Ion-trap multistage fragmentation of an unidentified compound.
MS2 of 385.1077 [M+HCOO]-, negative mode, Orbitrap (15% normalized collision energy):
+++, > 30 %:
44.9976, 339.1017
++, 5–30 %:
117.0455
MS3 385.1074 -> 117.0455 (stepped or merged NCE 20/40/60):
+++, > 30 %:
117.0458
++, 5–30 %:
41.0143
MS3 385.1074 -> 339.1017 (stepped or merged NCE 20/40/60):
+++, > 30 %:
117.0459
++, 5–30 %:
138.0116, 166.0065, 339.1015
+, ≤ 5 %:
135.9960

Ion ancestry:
C19H18ClN4O3- -(C12H13ClN2O3)-> C7H5N2-
C19H18ClN4O3- -(CH2O2)-> C18H16ClN4O-
{"formula": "C18H17ClN4O", "smiles": "O=C(NCc1ccc(Cl)cc1)N1CC(n2cnc3ccccc32)C1"}
